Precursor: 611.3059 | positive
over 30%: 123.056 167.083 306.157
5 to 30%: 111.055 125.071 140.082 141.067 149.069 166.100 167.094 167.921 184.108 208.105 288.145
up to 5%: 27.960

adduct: [2M+H]+
formula: C14H19N5O3
fragments: 306.157 C14H20N5O3+; 167.083 C8H11N2O2+; 123.056 C6H7N2O+
smiles: C1OCC(Oc2cnn(C)c2)C1NC(=O)c1cc(CC)n[nH]1
instrument: Bruker timsTOF Pro 2
collision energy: 60 eV
ccs: 237.5
